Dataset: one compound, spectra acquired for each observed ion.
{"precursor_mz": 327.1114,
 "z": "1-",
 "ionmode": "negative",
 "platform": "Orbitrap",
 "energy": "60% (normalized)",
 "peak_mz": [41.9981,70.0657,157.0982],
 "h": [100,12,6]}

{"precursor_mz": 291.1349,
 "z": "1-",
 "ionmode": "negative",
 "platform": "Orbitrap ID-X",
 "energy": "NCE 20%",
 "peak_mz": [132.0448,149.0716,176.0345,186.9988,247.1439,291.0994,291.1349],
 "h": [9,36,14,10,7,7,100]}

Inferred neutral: 292.1420 from 327.1114 as [M+Cl]-, 292.1422 from 291.1349 as [M-H]-
{"formula": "C15H20N2O4", "fragments": "from the [M-H]- precursor, 247.1439 C14H19N2O2-; 176.0345 C9H6NO3-; 149.0716 C8H9N2O-; 132.0448 C8H6NO-", "smiles": "CC1CC(NC(=O)NCc2cccc(C(=O)O)c2)C(C)O1"}
